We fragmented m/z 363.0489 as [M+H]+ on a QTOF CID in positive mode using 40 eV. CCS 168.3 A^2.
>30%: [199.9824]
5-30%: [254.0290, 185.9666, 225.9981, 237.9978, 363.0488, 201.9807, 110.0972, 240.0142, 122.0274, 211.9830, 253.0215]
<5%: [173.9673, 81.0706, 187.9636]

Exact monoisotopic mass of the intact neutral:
362.0412
What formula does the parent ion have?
C12H20BrN4O2S+
What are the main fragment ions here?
254.0290 C10H13BrN3+; 237.9978 C9H9BrN3+; 225.9981 C8H9BrN3+; 199.9824 C6H7BrN3+; 185.9666 C5H5BrN3+
How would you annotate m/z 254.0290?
C10H13BrN3+
What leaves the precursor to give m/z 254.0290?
C2H7NO2S
Which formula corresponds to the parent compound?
C12H19BrN4O2S
Hydrogen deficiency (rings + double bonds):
5
Contained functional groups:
aniline nitrogen, sulfonamide, piperidine, pyrimidine, aryl bromide
Enter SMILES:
CN(CC1CCCN(c2ncc(Br)cn2)C1)S(C)(=O)=O
Identify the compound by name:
N-{[1-(5-bromopyrimidin-2-yl)piperidin-3-yl]methyl}-N-methylmethanesulfonamide
